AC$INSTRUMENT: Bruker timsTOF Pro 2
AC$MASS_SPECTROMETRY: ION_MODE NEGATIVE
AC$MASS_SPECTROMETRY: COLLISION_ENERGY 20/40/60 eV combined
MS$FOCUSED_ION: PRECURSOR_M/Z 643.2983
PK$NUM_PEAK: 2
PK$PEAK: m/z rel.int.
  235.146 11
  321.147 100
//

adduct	[2M-H]-
formula	C16H22N2O5
fragments	321.147 C16H21N2O5-; 235.146 C13H19N2O2-
smiles	O=C(O)c1cc(C2CCN(C(=O)CC3CCCCO3)CC2)no1
